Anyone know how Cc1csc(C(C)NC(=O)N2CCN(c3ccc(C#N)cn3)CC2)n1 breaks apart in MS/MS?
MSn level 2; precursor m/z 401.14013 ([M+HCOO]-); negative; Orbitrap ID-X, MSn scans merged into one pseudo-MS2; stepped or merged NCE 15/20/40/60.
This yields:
HIGH (above 30% of base peak):
187.09853 / 355.13418 [C17H19N6OS-]
MID (5-30%):
118.04102 [C6H4N3-] / 44.99773 / 131.04882 [C7H5N3-]
LOW (below 5%):
98.00675 [C4H4NS-] / 91.03014 [C5H3N2-] / 50.00350 [C3N-] / 132.05656 [C7H6N3-]
